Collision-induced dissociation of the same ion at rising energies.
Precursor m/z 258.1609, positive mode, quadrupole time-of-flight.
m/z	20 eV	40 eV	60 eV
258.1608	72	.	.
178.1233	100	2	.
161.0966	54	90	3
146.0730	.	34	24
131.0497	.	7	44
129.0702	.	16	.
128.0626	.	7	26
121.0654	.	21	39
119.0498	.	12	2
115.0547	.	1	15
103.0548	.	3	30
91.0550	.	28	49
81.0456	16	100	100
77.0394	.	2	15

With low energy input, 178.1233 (C11H16NO+) is the prominent product ion; with high energy input, 81.0456 (C4H5N2+) is.
Adduct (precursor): [M+H]+. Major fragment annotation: 178.1233 C11H16NO+; 161.0966 C11H13O+; 131.0497 C9H7O+; 129.0702 C10H9+; 128.0626 C10H8+; 121.0654 C8H9O+; 119.0498 C8H7O+; 115.0547 C9H7+. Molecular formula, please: C15H19N3O. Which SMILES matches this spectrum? COc1cccc(C2CCCN2Cc2c[nH]cn2)c1.
